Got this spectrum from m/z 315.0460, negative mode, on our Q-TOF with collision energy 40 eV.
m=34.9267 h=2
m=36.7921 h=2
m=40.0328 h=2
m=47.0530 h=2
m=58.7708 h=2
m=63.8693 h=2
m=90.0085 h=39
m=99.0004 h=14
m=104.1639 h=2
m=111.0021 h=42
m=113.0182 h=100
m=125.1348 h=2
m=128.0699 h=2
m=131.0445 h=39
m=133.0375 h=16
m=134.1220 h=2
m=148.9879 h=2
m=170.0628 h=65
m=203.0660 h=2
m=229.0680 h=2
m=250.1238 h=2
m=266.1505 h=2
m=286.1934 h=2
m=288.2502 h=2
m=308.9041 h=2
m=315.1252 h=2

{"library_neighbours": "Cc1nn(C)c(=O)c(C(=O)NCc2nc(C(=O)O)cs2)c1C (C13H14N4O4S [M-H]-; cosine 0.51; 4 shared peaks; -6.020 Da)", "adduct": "[M-H]-", "candidate_formulas": "C20H9FO3 (-0.9 ppm), C15H12N2O4S (+4.7 ppm), C7H13F5N2O4S (+5.2 ppm), C13H14F2N2OS2 (+5.4 ppm), C11H16Cl2F2N2O2 (-7.6 ppm); 79 CHNOPSFCl formulas within 10 ppm", "formula": "C15H12N2O4S", "fragments": "170.0628 C11H8NO-; 113.0182 C4H5N2S-; 111.0021 C4H3N2S-", "groups": "carboxylic acid; amide; benzene ring; furan; thiazole", "smiles": "Cc1c(C(=O)NCc2nc(C(=O)O)cs2)oc2ccccc12"}
